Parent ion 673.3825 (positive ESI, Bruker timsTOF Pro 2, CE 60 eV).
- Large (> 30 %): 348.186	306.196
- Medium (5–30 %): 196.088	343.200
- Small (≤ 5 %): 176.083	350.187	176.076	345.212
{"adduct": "[2M+Na]+", "formula": "C17H25F2N3O", "precursor_ion": "C34H50F4N6NaO2+", "smiles": "CCC1CCC(N(C(=O)c2cnn(C)c2C(F)F)C2CC2)CC1"}
